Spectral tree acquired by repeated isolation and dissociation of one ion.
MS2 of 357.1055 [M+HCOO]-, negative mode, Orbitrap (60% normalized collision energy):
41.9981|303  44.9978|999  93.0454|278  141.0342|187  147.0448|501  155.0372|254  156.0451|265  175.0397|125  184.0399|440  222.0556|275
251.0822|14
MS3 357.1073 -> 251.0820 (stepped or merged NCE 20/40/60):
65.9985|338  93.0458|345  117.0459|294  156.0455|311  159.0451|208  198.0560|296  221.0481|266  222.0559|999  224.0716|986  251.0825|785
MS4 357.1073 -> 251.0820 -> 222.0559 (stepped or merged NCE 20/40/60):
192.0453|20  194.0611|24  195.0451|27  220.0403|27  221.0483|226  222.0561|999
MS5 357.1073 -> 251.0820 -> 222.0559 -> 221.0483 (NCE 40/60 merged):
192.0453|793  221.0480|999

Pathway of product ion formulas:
C16H16F3N2O4- -(CH5F3O2)-> C15H11N2O2- -(CH3N)-> C14H8NO2- -(H)-> C14H7NO2-
Formula	C15H15F3N2O2
Smiles	N#CCCCNC(=O)C1Cc2ccccc2OC1C(F)(F)F
